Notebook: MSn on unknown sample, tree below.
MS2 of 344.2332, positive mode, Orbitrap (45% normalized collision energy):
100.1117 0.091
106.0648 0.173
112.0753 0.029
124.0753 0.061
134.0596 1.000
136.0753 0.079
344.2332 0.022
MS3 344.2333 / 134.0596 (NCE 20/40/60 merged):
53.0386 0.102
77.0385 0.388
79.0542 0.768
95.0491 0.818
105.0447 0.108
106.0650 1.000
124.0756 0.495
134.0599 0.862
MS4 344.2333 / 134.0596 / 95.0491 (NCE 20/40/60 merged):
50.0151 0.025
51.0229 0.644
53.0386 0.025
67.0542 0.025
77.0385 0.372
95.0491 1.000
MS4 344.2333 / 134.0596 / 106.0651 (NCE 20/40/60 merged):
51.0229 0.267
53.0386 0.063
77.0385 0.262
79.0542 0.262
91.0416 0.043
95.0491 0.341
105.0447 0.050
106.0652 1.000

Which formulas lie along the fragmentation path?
C20H30N3O2+, minus C12H22N2O gives C8H8NO+, minus C2HN gives C6H7O+
C20H30N3O2+, minus C12H22N2O gives C8H8NO+, minus CO gives C7H8N+
- By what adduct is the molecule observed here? [M+H]+
- Determine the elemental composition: C20H29N3O2
- Any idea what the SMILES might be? Cc1ccc(C(=O)N2CCC(C(=O)N3CCC(C)CC3)CC2)c(C)n1
